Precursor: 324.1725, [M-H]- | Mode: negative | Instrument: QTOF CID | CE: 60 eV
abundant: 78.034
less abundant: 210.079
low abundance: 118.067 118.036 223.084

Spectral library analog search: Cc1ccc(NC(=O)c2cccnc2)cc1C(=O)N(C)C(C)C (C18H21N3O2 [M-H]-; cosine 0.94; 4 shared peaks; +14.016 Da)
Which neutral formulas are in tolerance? C16H24FN3O3 (-1.2 ppm), C19H23N3O2 (+2.3 ppm), C14H23F4N3O (+6.3 ppm); 27 CHNOPSFCl formulas within 10 ppm
Chemical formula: C19H23N3O2
Any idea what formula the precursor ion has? C19H22N3O2-
What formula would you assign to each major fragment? 210.079 C13H10N2O-, 78.034 C5H4N-
Any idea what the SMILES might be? O=C(Nc1ccc(CCN2CCC(O)CC2)cc1)c1ccncc1
